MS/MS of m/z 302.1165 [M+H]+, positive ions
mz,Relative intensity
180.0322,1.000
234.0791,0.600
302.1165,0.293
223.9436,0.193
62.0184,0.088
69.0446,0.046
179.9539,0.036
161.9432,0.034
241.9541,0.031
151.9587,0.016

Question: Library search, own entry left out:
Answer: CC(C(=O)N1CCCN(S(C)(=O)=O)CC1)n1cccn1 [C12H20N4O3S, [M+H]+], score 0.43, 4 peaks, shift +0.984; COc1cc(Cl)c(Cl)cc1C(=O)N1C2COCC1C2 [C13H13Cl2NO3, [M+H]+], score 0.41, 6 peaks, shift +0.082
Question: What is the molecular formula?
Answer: C15H16ClN5
Question: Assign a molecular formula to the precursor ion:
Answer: C15H17ClN5+
Question: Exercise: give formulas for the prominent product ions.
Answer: 234.0791 C12H13ClN3+; 180.0322 C8H7ClN3+; 69.0446 C3H5N2+
Question: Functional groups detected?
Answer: nitrile; pyridine; piperidine; imidazole; aryl chloride
Question: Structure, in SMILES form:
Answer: Cc1nc(N2CCC(n3ccnc3)CC2)c(Cl)cc1C#N
Question: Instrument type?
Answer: Orbitrap ID-X
Question: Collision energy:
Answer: 20% (normalized)
